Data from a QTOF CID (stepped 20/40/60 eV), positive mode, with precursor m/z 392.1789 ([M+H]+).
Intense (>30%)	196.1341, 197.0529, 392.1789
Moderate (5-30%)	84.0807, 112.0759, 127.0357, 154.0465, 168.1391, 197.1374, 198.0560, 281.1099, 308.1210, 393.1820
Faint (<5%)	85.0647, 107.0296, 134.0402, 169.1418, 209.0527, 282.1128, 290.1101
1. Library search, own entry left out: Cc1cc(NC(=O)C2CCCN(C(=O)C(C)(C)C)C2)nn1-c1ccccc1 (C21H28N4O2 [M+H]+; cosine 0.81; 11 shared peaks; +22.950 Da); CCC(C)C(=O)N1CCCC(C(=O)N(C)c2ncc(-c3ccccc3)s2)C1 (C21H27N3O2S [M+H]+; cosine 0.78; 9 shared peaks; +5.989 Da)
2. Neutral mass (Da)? 391.1707
3. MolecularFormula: C20H23F2N3O3
4. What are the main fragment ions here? 281.1099 C14H15F2N2O2+; 197.0529 C9H7F2N2O+; 168.1391 C10H18NO+; 112.0759 C6H10NO+; 84.0807 C5H10N+
5. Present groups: amide, benzene ring, piperidine, aryl fluoride
6. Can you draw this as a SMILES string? CC(C)(C)C(=O)N1CCCC(C(=O)Nc2nc(-c3c(F)cccc3F)co2)C1
